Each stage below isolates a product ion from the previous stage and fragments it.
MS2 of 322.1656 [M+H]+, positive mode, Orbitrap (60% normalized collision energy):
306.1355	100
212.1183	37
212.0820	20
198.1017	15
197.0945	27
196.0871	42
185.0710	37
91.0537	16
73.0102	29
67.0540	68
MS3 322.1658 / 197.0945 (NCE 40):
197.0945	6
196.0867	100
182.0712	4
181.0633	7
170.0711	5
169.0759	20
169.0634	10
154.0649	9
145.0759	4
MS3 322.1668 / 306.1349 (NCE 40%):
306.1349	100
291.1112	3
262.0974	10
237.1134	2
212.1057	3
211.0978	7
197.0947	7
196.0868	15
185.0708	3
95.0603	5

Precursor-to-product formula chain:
C18H20N5O+, minus C6H9N2O gives C12H11N3+
C18H20N5O+, minus CH4 gives C17H16N5O+
{"formula": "C18H19N5O", "smiles": "Cc1ccc(Oc2ccc(Nc3cc(C(C)C)ncn3)cc2)nn1"}
